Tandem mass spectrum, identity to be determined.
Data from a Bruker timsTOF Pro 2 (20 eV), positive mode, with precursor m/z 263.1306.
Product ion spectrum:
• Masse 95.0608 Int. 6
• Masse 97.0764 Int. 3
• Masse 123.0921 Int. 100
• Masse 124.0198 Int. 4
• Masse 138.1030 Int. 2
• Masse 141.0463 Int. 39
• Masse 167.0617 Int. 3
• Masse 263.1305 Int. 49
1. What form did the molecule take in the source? [M+H]+
2. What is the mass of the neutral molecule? 262.1230
3. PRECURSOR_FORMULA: C13H16FN4O+
4. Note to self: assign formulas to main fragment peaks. 141.0463 C6H6FN2O+; 124.0198 C6H3FNO+; 123.0921 C7H11N2+; 95.0608 C5H7N2+
5. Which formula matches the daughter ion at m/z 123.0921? C7H11N2+
6. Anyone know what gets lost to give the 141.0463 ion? C7H10N2
7. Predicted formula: C13H15FN4O
8. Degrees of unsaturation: 8
9. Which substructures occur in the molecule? amide; pyridine; pyrazole; aryl fluoride
10. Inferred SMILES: CCn1cc(C(C)NC(=O)c2cncc(F)c2)cn1
